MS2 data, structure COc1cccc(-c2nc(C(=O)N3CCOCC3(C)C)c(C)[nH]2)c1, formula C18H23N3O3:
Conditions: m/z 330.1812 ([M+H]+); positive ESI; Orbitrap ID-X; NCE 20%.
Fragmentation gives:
**major (over 30%)** 233.0920, 258.1235
**moderate (5 to 30%)** 116.1067, 330.1811
**minor (up to 5%)** 125.1072
